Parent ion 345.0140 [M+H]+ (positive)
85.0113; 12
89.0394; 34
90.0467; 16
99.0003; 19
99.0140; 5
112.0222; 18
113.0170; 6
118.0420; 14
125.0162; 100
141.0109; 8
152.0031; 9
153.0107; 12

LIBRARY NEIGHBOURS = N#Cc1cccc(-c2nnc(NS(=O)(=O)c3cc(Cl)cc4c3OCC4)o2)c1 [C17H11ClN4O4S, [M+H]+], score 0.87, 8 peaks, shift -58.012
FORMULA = C13H13ClN2O3S2
SMILES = O=S(=O)(NCCc1cscn1)c1cc(Cl)cc2c1OCC2
INSTRUMENT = Bruker timsTOF Pro 2
COLLISION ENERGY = 60 eV
CCS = 175.5
